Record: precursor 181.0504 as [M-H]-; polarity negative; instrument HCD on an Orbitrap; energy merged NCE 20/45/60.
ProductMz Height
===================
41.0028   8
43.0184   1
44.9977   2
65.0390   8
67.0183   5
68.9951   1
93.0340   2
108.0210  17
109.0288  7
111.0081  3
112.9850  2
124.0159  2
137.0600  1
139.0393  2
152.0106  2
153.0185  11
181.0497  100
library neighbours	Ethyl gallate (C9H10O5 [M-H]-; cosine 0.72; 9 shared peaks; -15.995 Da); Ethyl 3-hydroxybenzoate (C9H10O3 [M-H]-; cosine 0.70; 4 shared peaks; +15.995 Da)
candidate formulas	C7H12F2OS (-0.1 ppm), C9H10O4 (-1.3 ppm), C4H11ClN4O2 (+3.4 ppm)
formula	C9H10O4
neutral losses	C2H4 (ethylene) to 153.0185
class	Benzenoids > Benzene and substituted derivatives
smiles	CCOC(=O)c1cc(O)cc(O)c1
name	Ethyl 3,5-dihydroxybenzoate
